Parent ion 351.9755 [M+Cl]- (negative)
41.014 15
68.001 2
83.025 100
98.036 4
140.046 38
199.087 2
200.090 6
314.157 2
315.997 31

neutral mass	317.0059
candidate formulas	C11H12ClN3O2S2 (+0.5 ppm), C13H7ClF3NO3 (-1.8 ppm), C9H8FN5O3S2 (+2.6 ppm); 37 CHNOPSFCl formulas within 5 ppm
formula	C11H12ClN3O2S2
fragments	98.036 C3H4N3O-; 83.025 C3H3N2O-; 41.014 CHN2-
smiles	CC(=O)NC1=NN(C(C)=O)C(C)(c2ccc(Cl)s2)S1
instrument	Orbitrap ID-X, MSn scans merged into one pseudo-MS2
collision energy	merged NCE 15/20/40/60
